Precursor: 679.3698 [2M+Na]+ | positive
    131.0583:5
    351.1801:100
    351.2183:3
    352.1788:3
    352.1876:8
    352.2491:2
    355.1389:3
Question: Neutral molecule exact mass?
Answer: 328.1899
Question: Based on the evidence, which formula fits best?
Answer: C18H24N4O2
Question: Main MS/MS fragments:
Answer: 351.1801 C18H24N4NaO2+
Question: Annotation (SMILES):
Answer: CC(C)OC1CC(NC(=O)c2cnn(-c3ccccc3)n2)C1(C)C
Question: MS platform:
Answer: Bruker timsTOF Pro 2
Question: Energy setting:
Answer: 60 eV
Question: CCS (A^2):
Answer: 276.6
